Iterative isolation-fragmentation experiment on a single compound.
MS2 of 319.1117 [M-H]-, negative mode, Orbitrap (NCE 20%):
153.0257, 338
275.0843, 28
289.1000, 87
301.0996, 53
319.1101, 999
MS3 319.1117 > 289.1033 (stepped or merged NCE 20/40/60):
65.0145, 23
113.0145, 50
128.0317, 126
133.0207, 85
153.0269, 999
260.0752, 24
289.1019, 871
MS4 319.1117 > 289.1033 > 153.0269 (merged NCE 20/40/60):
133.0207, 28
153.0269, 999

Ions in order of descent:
C14H13F2N6O- -(CH2O)-> C13H11F2N6-
Formula	C14H14F2N6O
Smiles	c12nc(Nc3ccc(F)c(F)c3)nc(NCCO)c1cnn2C
